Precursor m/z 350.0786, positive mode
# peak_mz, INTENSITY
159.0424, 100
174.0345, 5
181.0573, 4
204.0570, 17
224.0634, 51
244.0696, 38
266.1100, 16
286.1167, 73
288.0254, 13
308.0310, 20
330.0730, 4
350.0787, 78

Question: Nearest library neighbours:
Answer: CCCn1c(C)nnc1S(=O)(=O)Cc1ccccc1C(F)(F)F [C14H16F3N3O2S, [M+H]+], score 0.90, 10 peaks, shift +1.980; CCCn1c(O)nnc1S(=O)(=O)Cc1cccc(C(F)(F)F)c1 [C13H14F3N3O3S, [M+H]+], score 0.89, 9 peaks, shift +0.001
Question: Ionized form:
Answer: [M+H]+
Question: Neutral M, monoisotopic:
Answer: 349.0708
Question: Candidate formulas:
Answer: C8H18ClFN5O5P (-1.4 ppm), C13H14F3N3O3S (+1.5 ppm), C10H19Cl2F2N5S (+2.0 ppm), C12H12N7O4P (+7.1 ppm), C16H11N7OS (-9.3 ppm); 104 CHNOPSFCl formulas within 10 ppm
Question: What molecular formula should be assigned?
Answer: C13H14F3N3O3S
Question: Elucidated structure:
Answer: O=S(=O)(Cc1ccccc1C(F)(F)F)c1nnc(O)n1CCC
Question: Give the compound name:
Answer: 4-propyl-5-{[2-(trifluoromethyl)phenyl]methanesulfonyl}-4H-1,2,4-triazol-3-ol
Question: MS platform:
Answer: Bruker timsTOF Pro 2
Question: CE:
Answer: 20 eV
Question: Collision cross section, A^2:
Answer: 164.4
